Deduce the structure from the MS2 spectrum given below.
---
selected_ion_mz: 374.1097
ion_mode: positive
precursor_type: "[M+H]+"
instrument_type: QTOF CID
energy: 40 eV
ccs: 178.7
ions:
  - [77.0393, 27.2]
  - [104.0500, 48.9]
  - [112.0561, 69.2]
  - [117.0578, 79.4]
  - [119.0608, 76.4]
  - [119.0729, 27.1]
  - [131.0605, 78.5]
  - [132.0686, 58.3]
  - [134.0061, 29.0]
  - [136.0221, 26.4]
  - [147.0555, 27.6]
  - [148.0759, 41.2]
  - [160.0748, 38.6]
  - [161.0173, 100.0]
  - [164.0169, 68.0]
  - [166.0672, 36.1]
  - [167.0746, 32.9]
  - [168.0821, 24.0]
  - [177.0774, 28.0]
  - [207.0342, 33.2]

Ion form [M+H]+; neutral M computed as 374.1097 - 1.0073 = 373.1024.
Accurate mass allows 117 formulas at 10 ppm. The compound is C17H16FN5O2S (+4.2 ppm, 12 rings plus double bonds).
Annotated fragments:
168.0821 C9H11FNO+, loss of C8H6N4OS
166.0672 C9H9FNO+, loss of C8H8N4OS
164.0169 C8H6NOS+, loss of C9H11FN4O
148.0759 C9H10NO+, loss of C8H7FN4OS
112.0561 C6H7FN+, loss of C11H10N4O2S
104.0500 C7H6N+, loss of C10H11FN4O2S
Substructure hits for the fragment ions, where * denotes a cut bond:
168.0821 *C(C)C(=O)Nc1ccccc1F
166.0672 *C(C)C(=O)Nc1ccccc1F
148.0759 *c1ccccc1NC(=O)C(*)C
112.0561 *Nc1ccccc1F
Formula C17H16FN5O2S - structure c1(F)ccccc1NC(=O)C(C)S(=O)Cc1nnnn1-c1ccccc1.
